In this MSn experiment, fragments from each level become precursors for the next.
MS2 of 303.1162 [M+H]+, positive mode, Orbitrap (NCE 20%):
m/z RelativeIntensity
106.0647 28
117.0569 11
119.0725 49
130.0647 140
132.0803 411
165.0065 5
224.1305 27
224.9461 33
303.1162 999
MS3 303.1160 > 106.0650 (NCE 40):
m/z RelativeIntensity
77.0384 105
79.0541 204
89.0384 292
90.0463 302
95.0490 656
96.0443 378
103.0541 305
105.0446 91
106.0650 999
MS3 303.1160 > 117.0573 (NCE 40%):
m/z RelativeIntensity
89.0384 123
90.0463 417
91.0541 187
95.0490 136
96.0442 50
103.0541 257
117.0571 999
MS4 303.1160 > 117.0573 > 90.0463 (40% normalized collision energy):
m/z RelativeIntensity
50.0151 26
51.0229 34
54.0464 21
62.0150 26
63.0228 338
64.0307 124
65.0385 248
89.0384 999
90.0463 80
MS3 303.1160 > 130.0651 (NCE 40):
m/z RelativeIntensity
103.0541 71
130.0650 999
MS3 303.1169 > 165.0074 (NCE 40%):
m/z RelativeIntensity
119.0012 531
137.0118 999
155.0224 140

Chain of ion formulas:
C16H19N2O2S+ -(C9H11NO2S)-> C7H8N+
C16H19N2O2S+ -(C8H12NO2S)-> C8H7N+ -(CHN)-> C7H6+
C16H19N2O2S+ -(C7H11NO2S)-> C9H8N+
{"formula": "C16H18N2O2S", "smiles": "CS(=O)(=O)c1ccccc1N1CCCC1c1cccnc1"}
